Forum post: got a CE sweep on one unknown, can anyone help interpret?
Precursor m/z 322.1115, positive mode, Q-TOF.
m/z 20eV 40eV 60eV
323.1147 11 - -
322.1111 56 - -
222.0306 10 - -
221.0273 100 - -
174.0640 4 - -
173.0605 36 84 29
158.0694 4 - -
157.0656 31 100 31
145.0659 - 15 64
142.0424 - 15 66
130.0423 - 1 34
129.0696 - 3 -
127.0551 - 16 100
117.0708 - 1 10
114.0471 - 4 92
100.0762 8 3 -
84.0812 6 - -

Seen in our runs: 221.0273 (C11H9O3S+) tops the low-energy scan, 127.0551 (C10H7+) tops the high-energy scan.
adduct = [M+H]+
fragments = 221.0273 C11H9O3S+; 157.0656 C11H9O+; 145.0659 C10H9O+; 142.0424 C10H6O+; 127.0551 C10H7+; 114.0471 C9H6+
formula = C16H19NO4S
smiles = c1cc(S(=O)(=O)N2CCC(CO)C2)c2ccccc2c1OC
